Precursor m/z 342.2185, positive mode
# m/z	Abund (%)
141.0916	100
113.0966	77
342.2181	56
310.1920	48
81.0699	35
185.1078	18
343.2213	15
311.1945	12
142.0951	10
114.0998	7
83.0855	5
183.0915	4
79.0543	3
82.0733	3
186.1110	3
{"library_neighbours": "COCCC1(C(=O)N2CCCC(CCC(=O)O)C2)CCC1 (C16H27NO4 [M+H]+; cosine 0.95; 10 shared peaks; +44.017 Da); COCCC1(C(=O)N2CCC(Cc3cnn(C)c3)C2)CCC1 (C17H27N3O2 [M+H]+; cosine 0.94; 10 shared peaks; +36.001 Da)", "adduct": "[M+H]+", "formula": "C20H27N3O2", "fragments": "310.1920 C19H24N3O+, 185.1078 C12H13N2+, 141.0916 C8H13O2+, 113.0966 C7H13O+, 81.0699 C6H9+", "groups": "amide; methoxy; aniline nitrogen; nitrile; benzene ring; piperidine", "smiles": "COCCC1(C(=O)NC2CCN(c3ccc(C#N)cc3)CC2)CCC1", "instrument": "Bruker timsTOF Pro 2", "collision_energy": "20 eV", "ccs": "188.2"}
